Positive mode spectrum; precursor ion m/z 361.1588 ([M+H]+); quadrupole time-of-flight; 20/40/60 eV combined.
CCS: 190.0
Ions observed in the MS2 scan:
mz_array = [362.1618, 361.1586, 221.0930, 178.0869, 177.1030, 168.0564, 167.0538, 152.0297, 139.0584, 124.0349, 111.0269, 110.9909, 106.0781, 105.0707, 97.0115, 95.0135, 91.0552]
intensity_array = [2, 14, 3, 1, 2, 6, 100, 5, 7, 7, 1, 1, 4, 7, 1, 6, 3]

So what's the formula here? C19H24N2O3S. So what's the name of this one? 5-tert-butyl-N-[1-(furan-3-carbonyl)piperidin-4-yl]thiophene-2-carboxamide. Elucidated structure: C(=O)(c1ccoc1)N1CCC(NC(=O)c2ccc(C(C)(C)C)s2)CC1.
